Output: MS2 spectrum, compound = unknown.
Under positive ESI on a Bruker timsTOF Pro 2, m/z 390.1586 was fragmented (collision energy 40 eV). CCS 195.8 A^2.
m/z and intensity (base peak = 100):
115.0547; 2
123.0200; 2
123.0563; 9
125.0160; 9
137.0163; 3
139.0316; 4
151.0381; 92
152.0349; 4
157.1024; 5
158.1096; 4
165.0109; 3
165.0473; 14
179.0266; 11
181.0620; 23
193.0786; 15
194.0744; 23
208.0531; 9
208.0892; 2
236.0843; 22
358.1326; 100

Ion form [M+H]+; neutral M computed as 390.1586 - 1.0073 = 389.1513.
Taking C20H24ClN3O3 from the 107 candidates at 10 ppm (+1.8 ppm error, RDBE 10).
Subformula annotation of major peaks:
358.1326 C19H21ClN3O2+, loss of methanol (CH4O)
236.0843 C13H15ClNO+, loss of C7H10N2O2
208.0531 C11H11ClNO+, loss of C9H14N2O2
194.0744 C11H13ClN+, loss of C9H12N2O3
193.0786 C12H14Cl+, loss of C8H11N3O3
165.0473 C10H10Cl+, loss of C10H15N3O3
158.1096 C12H14+, loss of C8H11ClN3O3
157.1024 C12H13+, loss of C8H12ClN3O3
125.0160 C7H6Cl+, loss of C13H19N3O3; chlorobenzyl
Annotation: COCCn1nc(C(=O)N2CCC(C)(c3ccc(Cl)cc3)CC2)ccc1=O, C20H24ClN3O3
